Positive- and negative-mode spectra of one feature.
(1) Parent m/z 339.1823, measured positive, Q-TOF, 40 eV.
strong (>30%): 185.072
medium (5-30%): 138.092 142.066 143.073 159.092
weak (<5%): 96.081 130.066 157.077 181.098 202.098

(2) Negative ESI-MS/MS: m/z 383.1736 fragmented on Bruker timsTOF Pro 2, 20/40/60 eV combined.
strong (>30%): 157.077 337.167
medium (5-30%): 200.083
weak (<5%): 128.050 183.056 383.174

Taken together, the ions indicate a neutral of 338.1750 from 339.1823 as [M+H]+, 338.1754 from 383.1736 as [M+HCOO]-.
- MolecularFormula: C19H22N4O2
- What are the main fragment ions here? from the [M+H]+ precursor, 185.072 C11H9N2O+; 159.092 C10H11N2+; 143.073 C10H9N+; 142.066 C10H8N+; 138.092 C8H12NO+
- Structure, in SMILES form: CCC(NC(=O)NCc1ccc2ncccc2c1)c1c(C)noc1C
